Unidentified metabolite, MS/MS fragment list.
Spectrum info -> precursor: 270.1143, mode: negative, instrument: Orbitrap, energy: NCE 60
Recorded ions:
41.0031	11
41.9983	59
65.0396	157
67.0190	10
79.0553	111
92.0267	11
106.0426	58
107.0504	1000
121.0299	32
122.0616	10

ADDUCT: [M-H]-
NEUTRAL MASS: 271.1208
PRECURSOR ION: C16H16NO3-
FORMULA: C16H17NO3
RDBE: 9
SMILES: COc1cccc(CNC(=O)Cc2cccc(O)c2)c1
